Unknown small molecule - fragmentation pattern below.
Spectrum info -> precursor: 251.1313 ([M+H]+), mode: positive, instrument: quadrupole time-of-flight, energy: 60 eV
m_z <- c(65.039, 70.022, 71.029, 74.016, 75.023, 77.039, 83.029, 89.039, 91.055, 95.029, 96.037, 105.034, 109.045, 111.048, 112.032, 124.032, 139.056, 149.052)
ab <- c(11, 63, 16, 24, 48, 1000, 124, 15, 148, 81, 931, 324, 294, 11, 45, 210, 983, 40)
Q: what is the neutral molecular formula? C12H15FN4O
Anyone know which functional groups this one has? methoxy, benzene ring, aryl fluoride
Elucidated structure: CCCn1nnnc1Cc1ccc(OC)c(F)c1
